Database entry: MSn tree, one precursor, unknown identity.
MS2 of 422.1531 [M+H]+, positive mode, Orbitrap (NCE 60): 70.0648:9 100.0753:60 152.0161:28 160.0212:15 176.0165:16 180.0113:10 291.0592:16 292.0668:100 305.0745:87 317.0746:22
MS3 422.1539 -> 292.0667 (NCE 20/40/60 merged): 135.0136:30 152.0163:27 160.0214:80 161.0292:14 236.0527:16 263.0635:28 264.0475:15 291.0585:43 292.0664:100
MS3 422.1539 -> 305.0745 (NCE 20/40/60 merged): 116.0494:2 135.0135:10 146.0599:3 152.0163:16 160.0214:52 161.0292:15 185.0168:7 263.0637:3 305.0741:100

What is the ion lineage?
C23H24N3O3S+ -(C6H12NO2)-> C17H12N2OS+
C23H24N3O3S+ -(C5H11NO2)-> C18H13N2OS+
Question: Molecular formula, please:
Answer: C23H23N3O3S
Question: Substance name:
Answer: Foliglurax
Question: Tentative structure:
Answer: ON=c1cc(-c2cc3sccc3cn2)oc2ccc(CCCN3CCOCC3)cc12
